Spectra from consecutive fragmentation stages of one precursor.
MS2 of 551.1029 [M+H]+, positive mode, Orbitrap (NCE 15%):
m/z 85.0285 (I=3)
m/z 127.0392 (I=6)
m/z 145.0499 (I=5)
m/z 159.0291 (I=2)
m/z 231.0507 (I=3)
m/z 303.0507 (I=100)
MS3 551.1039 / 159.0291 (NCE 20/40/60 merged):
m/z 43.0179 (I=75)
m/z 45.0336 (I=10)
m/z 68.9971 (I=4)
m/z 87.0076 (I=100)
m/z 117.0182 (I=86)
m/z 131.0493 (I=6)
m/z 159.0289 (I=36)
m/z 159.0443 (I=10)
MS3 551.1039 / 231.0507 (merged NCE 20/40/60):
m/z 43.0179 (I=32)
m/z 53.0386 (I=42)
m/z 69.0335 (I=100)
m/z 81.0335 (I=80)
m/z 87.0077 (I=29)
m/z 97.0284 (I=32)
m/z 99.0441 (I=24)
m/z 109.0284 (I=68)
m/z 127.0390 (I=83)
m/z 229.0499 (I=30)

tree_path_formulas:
C24H23O15+, minus C18H16O10 gives C6H7O5+
C24H23O15+, minus C15H12O8 gives C9H11O7+
{"formula": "C24H22O15", "np_class": "Shikimates and Phenylpropanoids > Flavonoids > Flavonols", "smiles": "c1(=O)c(OC2OC(COC(=O)CC(=O)O)C(O)C(O)C2O)c(-c2ccc(O)c(O)c2)oc2cc(O)cc(O)c12", "name": "Quercetin 3-O-malonylglucoside"}
